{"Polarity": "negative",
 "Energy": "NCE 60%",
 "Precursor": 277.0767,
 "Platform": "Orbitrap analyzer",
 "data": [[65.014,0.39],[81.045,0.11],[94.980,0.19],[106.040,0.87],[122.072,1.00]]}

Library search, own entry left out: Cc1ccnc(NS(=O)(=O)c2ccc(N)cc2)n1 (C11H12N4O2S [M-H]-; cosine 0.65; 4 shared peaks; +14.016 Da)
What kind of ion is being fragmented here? [M-H]-
Formula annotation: C12H14N4O2S
Known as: Sulfisomidine
Q: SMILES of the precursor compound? Cc1cc(NS(=O)(=O)c2ccc(N)cc2)nc(C)n1
